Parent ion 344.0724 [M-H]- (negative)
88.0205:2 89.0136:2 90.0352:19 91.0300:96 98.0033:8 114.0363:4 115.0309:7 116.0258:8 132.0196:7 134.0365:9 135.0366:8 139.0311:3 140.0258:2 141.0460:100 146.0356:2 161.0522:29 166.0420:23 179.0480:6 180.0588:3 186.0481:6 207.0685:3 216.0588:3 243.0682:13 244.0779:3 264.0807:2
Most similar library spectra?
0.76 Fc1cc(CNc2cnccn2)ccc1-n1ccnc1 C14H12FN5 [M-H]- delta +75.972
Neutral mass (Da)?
345.0793
Formulas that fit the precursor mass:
C16H13ClFN5O (+1.2 ppm), C8H17ClFN7O3S (+3.1 ppm), C12H15N3O9 (-3.3 ppm), C13H19N3O4S2 (-5.9 ppm); 91 CHNOPSFCl formulas within 10 ppm
So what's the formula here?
C16H13ClFN5O
Present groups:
amide; benzene ring; pyridine; imidazole; aryl fluoride; aryl chloride
Q: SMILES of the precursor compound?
NC(=O)c1cnc(NCc2ccc(-n3ccnc3)c(F)c2)c(Cl)c1
Instrument:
Bruker timsTOF Pro 2
Collision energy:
60 eV
Collision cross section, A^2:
183.2
